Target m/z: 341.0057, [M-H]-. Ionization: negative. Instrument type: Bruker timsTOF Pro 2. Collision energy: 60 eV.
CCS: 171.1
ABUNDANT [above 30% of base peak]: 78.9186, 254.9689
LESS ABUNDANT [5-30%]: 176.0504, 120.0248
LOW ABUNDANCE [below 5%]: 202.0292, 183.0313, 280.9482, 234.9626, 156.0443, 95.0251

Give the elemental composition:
C12H12BrFN4O2
What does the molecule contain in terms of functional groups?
amide, methoxy, benzene ring, aryl fluoride, aryl bromide
Compound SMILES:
COC(C)C(=O)Nc1nc(-c2ccc(Br)cc2F)n[nH]1
Compound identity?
N-[3-(4-bromo-2-fluorophenyl)-1H-1,2,4-triazol-5-yl]-2-methoxypropanamide
